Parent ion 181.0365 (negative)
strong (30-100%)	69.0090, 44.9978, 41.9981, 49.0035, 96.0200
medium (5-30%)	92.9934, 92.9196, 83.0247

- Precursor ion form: [M-H]-
- Monoisotopic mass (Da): 182.0440
- Candidate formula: C6H6N4O3
- MS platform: Orbitrap ID-X
- Energy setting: 60% (normalized)
